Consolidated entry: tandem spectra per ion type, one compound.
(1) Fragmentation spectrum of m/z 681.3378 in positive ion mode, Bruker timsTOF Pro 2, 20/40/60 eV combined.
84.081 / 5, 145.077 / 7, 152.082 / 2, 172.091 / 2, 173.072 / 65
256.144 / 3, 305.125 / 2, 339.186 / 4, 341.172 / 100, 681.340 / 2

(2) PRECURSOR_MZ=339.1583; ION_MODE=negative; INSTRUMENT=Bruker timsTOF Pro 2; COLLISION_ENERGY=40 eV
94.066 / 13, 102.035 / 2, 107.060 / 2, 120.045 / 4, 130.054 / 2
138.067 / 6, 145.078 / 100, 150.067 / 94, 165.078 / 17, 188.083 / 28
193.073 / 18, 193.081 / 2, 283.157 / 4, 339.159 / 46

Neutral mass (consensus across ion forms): 340.1653 from 681.3378 as [2M+H]+; 340.1656 from 339.1583 as [M-H]-
Top-ranked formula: C17H20N6O2
Annotate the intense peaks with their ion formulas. from the [M-H]- precursor, 193.073 C8H9N4O2-; 188.083 C10H10N3O-; 165.078 C7H9N4O-; 150.067 C7H8N3O-; 145.078 C9H9N2-
Structure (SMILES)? CN(C)c1cc(C#N)cc(C(=O)N2CCCCC2c2nc(=O)[nH][nH]2)c1
